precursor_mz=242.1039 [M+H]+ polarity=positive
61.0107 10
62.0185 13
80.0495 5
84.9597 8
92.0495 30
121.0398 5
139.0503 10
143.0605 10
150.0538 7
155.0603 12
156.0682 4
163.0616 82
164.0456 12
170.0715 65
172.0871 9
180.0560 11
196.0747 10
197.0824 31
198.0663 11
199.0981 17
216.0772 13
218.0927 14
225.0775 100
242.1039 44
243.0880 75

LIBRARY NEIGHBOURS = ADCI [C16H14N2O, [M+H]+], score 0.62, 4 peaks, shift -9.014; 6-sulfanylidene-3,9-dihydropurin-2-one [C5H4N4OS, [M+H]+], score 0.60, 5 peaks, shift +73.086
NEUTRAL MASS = 241.0964
FORMULA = C12H11N5O
NEUTRAL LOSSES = H3N (ammonia) to 225.0775
SMILES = Nc1nc(=O)c2[nH]cc(Cc3cccnc3)c2[nH]1
NAME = 2-amino-7-(pyridin-3-ylmethyl)-1,5-dihydropyrrolo[3,2-d]pyrimidin-4-one
INSTRUMENT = Orbitrap ID-X
COLLISION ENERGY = NCE 45%
